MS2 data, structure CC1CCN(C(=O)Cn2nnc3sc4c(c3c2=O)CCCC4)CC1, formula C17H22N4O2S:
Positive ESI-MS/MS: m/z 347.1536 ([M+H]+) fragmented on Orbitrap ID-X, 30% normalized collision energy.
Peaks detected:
m/e,Abundance,Annotation
56.049,5,C3H6N+
84.080,23,C5H10N+
85.052,5,
98.096,100,C6H12N+
100.112,19,C6H14N+
112.075,4,C6H10NO+
112.112,70,C7H14N+
113.083,11,
126.091,79,C7H12NO+
140.107,23,C8H14NO+
141.115,58,
164.053,59,
165.037,84,
192.048,90,
194.063,15,
210.058,6,
248.049,4,C11H10N3O2S+
291.153,6,
319.149,4,
347.154,7,C17H23N4O2S+
